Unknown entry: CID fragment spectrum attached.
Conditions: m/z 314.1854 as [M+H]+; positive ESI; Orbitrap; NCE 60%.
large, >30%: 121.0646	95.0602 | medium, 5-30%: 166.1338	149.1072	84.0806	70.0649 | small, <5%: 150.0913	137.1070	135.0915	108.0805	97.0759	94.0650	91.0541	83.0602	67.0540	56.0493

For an [M+H]+ ion, the uncharged species has mass 314.1854 - 1.0073 = 313.1781 Da.
Of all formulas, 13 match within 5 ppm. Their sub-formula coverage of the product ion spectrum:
C13H24ClN7 -0.2 ppm, 100%
C15H27ClF3N -0.9 ppm, 54%
C11H20FN9O +2.0 ppm, 100%
C18H23N3O2 -2.9 ppm, 100%
C16H22F3N3 +4.9 ppm, 56%
Fragment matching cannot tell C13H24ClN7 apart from C18H23N3O2; the correct formula is C18H23N3O2 (-2.9 ppm, RDBE 9).
Main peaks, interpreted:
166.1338 C9H16N3+, loss of C9H8O2
149.1072 C9H13N2+, loss of C9H11NO2
137.1070 C8H13N2+, loss of C10H11NO2
121.0646 C8H9O+, loss of C10H15N3O; methoxybenzyl
95.0602 C5H7N2+, loss of C13H17NO2
84.0806 C5H10N+, loss of C13H14N2O2; tetrahydropyridinium (piperidine type)
83.0602 C4H7N2+, loss of C14H17NO2
70.0649 C4H8N+, loss of C14H16N2O2
67.0540 C5H7+, loss of C13H17N3O2
ID: Cn1cc(C2CCCN(C(=O)Cc3ccc(OC)cc3)C2)cn1  FORMULA: C18H23N3O2
